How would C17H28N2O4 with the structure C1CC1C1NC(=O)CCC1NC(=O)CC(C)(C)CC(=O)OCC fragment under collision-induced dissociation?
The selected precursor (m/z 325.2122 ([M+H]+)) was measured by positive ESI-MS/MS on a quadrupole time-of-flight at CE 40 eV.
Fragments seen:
strong (>30%): 115.076 [C6H11O2+] 138.092 [C8H12NO+] 143.071 [C7H11O3+]
medium (5-30%): 73.066 [C4H9O+] 93.071 [C7H9+] 95.086 [C7H11+] 97.065 [C6H9O+] 110.097 [C7H12N+] 114.092 [C6H12NO+] 121.065 [C8H9O+] 143.107 [C8H15O2+] 171.103 [C9H15O3+]
CCS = 182.4
